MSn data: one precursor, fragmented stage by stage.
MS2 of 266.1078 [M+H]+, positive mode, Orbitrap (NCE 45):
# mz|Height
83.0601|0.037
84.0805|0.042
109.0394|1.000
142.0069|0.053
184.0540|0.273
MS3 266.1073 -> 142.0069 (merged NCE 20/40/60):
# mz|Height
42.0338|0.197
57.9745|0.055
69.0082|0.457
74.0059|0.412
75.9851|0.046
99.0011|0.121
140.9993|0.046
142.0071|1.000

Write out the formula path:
C11H16N5OS+ -(C7H12N2)-> C4H4N3OS+
FORMULA	C11H15N5OS
SMILES	CC(C)Cc1nnc(NC(=O)c2ccnn2C)s1
